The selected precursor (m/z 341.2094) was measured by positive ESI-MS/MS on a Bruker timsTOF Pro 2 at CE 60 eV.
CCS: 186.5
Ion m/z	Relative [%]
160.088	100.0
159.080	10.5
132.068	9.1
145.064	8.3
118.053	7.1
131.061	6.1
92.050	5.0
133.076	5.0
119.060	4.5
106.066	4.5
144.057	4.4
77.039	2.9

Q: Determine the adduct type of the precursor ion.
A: [M+H]+
Q: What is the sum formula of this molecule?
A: C18H24N6O
Q: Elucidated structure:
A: Cc1nn(C)c2ncc(CNCC3CCCOC3c3ccn[nH]3)cc12
